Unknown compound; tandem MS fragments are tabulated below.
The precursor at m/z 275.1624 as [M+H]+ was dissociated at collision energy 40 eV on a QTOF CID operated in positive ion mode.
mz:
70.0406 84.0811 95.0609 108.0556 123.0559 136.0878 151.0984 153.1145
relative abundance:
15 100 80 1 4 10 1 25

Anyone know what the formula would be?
C13H18N6O
Give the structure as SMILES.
Cn1cc(CC(=O)N2CCCCC2c2nc[nH]n2)cn1
Name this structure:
2-(1-methyl-1H-pyrazol-4-yl)-1-[2-(1H-1,2,4-triazol-3-yl)piperidin-1-yl]ethan-1-one
